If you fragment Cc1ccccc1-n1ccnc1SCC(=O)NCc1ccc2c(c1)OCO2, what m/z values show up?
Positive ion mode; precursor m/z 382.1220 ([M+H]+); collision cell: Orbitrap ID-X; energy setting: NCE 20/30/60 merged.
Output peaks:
-----
(79.054,5) C6H7+
(95.049,3) C6H7O+
(105.033,2) C7H5O+
(130.065,7) C9H8N+
(135.044,100) C8H7O2+
(144.081,20)
(189.048,3) C10H9N2S+
(203.064,9) C11H11N2S+
(231.059,64) C12H11N2OS+
(382.122,37) C20H20N3O3S+
-----
